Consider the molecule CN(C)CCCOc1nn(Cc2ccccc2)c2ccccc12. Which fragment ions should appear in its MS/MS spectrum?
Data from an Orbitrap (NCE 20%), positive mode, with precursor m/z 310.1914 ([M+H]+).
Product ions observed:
strong (>30%): 86.0959 [C5H12N+]
medium (5-30%): 265.1333 [C17H17N2O+] 310.1916 [C19H24N3O+]
weak (<5%): 58.0647 [C3H8N+]
